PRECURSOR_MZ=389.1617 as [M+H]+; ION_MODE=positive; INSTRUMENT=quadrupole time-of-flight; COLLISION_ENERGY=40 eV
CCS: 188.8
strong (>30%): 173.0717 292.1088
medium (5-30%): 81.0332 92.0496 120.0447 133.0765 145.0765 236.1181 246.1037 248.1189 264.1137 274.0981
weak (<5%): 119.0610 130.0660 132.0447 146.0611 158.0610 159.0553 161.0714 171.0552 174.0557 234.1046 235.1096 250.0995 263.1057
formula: C22H20N4O3
name: N-[(furan-2-yl)methyl]-2-[({9-methyl-4-oxo-4H-pyrido[1,2-a]pyrimidin-2-yl}methyl)amino]benzamide
smiles: Cc1cccn2c(=O)cc(CNc3ccccc3C(=O)NCc3ccco3)nc12
